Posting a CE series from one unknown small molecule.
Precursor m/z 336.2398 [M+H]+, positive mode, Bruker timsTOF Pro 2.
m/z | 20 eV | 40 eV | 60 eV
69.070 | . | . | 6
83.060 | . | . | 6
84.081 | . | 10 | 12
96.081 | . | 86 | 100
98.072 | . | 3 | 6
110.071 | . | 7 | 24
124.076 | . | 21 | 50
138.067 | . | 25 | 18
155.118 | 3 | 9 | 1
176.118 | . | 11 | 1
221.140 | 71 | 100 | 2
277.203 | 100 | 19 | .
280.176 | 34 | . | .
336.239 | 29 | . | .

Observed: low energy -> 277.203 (C15H25N4O+) base peak; high energy -> 96.081 (C6H10N+) base peak.
formula	C17H29N5O2
smiles	Cc1cc(NC(=O)CN2CCCCC2CC(N)=O)n(C(C)(C)C)n1
